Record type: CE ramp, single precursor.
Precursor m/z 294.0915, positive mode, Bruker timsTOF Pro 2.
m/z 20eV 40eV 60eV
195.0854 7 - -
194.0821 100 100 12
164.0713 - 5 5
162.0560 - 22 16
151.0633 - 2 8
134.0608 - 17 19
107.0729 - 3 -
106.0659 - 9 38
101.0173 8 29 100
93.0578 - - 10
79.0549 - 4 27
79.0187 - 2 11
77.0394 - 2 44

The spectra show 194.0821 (C10H12NO3+) as the strongest signal at low energy, with 101.0173 (C3H5N2S+) taking its place at high energy.
1. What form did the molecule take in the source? [M+H]+
2. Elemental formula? C13H15N3O3S
3. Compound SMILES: CCc1[nH]c(C(=O)Nc2nccs2)c(C)c1C(=O)OC
